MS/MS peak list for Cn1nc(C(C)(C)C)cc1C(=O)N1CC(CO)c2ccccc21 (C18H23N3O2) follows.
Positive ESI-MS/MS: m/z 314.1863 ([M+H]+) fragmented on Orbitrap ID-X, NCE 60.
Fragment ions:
- big peaks [>30%]: 57.0696 109.0392 165.1020
- mid-size peaks [5-30%]: 118.0647 130.0648 132.0441 146.0595 155.0811
